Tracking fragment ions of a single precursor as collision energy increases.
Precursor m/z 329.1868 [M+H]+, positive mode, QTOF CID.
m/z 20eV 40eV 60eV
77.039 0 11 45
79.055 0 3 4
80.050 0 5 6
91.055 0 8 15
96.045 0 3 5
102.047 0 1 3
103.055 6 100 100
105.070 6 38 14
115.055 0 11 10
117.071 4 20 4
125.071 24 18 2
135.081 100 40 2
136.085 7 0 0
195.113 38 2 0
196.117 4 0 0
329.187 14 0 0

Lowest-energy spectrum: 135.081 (C9H11O+) on top. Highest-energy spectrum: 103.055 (C8H7+) on top.
{"formula": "C19H24N2O3", "smiles": "COCC(NCc1ccnc(OC2CCOC2)c1)c1ccccc1"}
